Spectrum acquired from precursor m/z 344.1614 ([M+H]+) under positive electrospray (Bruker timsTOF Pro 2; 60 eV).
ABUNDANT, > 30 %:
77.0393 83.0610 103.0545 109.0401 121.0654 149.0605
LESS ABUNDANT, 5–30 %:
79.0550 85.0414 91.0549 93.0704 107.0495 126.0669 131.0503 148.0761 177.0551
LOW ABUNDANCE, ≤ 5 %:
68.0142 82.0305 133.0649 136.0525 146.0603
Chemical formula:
C18H21N3O4
Compound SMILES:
Cc1c(C(=O)NC(C(=O)O)c2ccc3c(c2)CCO3)cnn1C(C)C
